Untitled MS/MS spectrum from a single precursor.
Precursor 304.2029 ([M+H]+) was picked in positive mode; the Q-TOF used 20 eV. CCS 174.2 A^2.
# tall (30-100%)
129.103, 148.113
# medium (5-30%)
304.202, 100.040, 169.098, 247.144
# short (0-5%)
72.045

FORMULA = C17H25N3O2
NAME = N-[(cyclopropylcarbamoyl)methyl]-N-methyl-2-[(2,4,6-trimethylphenyl)amino]acetamide
SMILES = Cc1cc(C)c(NCC(=O)N(C)CC(=O)NC2CC2)c(C)c1
